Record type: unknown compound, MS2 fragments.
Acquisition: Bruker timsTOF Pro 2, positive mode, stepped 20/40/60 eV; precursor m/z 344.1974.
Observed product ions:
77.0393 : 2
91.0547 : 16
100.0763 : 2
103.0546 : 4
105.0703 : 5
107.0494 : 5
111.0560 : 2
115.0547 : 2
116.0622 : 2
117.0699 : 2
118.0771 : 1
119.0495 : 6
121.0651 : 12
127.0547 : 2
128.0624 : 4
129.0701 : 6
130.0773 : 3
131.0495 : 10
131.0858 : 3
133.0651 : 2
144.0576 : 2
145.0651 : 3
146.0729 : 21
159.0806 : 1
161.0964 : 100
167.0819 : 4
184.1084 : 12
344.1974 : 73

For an [M+H]+ ion, the uncharged species has mass 344.1974 - 1.0073 = 343.1901 Da.
Within 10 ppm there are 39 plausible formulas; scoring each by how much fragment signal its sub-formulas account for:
C19H25N3O3 +1.5 ppm, 97%
C13H26N7O2P +4.6 ppm, 97%
C12H22FN9O2 +6.0 ppm, 97%
C17H24F3N3O +8.7 ppm, 90%
C15H21N9O +9.4 ppm, 90%
Tied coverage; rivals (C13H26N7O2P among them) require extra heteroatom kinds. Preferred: C19H25N3O3, +1.5 ppm, RDBE 9.
How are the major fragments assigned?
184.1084 C8H14N3O2+, loss of C11H12O
161.0964 C11H13O+, loss of C8H13N3O2
146.0729 C8H8N3+, loss of C11H18O3
131.0495 C9H7O+, loss of C10H19N3O2
129.0701 C10H9+, loss of C9H17N3O3
121.0651 C8H9O+, loss of C11H17N3O2; methoxybenzyl
119.0495 C8H7O+, loss of C11H19N3O2
107.0494 C7H7O+, loss of C12H19N3O2; hydroxybenzyl
91.0547 C7H7+, loss of C12H19N3O3; benzyl/tropylium
So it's COc1ccc2c(c1)CC(NCC1CCC(c3nc(C)no3)O1)CC2, which fits C19H25N3O3.
Because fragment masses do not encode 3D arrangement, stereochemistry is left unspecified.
